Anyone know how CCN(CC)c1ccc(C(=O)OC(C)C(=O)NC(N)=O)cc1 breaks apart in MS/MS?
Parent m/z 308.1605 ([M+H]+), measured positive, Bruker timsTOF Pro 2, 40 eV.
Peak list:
122.0969 : 0.32 "C8H12N+", 148.0763 : 1.00 "C9H10NO+", 150.0556 : 0.40, 165.0792 : 0.52 "C9H11NO2+", 176.1075 : 0.25 "C11H14NO+", 194.1182 : 0.86 "C11H16NO2+", 247.0717 : 0.16 "C12H11N2O4+"
Ion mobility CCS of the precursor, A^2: 182.9
